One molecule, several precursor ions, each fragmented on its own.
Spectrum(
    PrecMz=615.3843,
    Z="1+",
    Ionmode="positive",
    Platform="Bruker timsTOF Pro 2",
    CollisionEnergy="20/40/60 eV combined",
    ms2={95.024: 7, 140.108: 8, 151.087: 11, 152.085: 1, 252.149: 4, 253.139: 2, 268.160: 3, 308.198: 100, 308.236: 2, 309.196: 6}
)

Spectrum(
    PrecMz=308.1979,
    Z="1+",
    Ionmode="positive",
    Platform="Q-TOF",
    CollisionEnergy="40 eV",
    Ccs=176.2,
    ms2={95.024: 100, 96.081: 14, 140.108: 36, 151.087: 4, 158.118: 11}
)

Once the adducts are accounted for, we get 307.1885 from 615.3843 as [2M+H]+, 307.1906 from 308.1979 as [M+H]+.
- Formula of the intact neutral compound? C16H25N3O3
- For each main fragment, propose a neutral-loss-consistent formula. from the [M+H]+ precursor, 158.118 C8H16NO2+, 151.087 C8H11N2O+, 140.108 C8H14NO+, 96.081 C6H10N+, 95.024 C4H3N2O+
- Title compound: 3-[1-(1-tert-butyl-1H-pyrazole-4-carbonyl)piperidin-3-yl]propanoic acid
- Suggested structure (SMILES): CC(C)(C)n1cc(C(=O)N2CCCC(CCC(=O)O)C2)cn1
